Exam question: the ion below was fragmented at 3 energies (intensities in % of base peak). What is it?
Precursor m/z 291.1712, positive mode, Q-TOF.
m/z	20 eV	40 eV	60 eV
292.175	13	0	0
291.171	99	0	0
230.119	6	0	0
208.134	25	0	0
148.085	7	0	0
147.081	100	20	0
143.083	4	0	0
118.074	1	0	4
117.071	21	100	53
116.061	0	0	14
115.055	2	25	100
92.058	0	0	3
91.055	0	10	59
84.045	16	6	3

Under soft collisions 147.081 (C10H11O+) leads; under hard collisions 115.055 (C9H7+) leads.
adduct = [M+H]+
formula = C16H22N2O3
smiles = NC(=O)CC1CN(Cc2cccc3c2CCOC3)CCO1
